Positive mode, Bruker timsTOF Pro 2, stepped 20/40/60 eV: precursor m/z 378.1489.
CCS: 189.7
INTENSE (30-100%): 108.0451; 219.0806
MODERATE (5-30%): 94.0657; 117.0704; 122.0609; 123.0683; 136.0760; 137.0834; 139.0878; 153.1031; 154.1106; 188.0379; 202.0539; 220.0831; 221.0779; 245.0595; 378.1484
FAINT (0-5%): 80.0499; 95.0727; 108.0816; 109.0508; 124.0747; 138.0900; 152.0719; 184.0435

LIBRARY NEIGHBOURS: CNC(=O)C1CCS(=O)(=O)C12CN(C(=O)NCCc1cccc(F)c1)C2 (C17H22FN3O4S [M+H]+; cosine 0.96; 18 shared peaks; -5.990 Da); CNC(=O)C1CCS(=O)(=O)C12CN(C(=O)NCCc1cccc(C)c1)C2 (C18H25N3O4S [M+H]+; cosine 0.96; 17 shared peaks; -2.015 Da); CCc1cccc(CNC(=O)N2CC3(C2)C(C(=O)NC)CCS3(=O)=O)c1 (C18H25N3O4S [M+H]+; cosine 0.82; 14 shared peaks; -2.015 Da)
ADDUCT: [M+H]+
FORMULA: C18H23N3O4S
SMILES: CNC(=O)C1CCS(=O)(=O)C12CN(C(=O)NC1Cc3ccccc3C1)C2
